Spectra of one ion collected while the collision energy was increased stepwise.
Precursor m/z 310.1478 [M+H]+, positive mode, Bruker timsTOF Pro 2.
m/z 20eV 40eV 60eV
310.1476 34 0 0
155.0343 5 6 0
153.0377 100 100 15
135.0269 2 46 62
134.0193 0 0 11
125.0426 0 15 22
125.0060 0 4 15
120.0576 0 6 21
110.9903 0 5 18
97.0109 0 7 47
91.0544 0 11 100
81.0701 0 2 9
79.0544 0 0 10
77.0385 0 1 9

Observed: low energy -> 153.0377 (C8H9OS+) base peak; high energy -> 91.0544 (C7H7+) base peak.
Fragments	153.0377 C8H9OS+, 135.0269 C8H7S+, 134.0193 C8H6S+, 125.0426 C7H9S+, 120.0576 C8H8O+, 110.9903 C5H3OS+, 91.0544 C7H7+
Formula	C16H23NO3S
Smiles	OC(=O)CCC1CCCN(C(=O)c2sccc2C(C)C)C1
